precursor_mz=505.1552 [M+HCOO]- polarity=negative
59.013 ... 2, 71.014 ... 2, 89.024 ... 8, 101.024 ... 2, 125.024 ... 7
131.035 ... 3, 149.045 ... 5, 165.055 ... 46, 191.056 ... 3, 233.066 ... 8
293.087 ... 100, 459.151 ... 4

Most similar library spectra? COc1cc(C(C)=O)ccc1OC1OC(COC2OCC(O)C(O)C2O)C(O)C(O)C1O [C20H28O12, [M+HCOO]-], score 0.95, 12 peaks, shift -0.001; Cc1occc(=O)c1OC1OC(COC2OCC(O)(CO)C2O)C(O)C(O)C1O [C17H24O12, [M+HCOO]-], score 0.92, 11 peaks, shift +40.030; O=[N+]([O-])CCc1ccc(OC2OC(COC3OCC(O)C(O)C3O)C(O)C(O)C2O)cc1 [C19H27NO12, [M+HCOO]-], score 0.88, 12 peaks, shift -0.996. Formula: C20H28O12. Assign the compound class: Organic oxygen compounds > Organooxygen compounds. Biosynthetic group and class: Polyketides / Phloroglucinols / Acyl phloroglucinols. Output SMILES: COc1ccc(C(C)=O)c(OC2OC(COC3OCC(O)(CO)C3O)C(O)C(O)C2O)c1. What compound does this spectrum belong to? Apiopaeonoside. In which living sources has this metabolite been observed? Paeonia suffruticosa. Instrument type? Orbitrap ID-X. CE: NCE 20.
